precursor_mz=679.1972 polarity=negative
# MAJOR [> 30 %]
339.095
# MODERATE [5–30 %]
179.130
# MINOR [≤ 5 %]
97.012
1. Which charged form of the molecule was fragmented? [2M-H]-
2. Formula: C14H20N4O2S2
3. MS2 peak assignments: 339.095 C14H19N4O2S2-; 179.130 C9H15N4-
4. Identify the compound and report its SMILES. CCN1CCN(S(=O)(=O)c2ccc(C)s2)CC1c1ncc[nH]1
5. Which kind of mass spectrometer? Bruker timsTOF Pro 2
6. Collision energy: 20/40/60 eV combined
7. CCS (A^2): 228.4
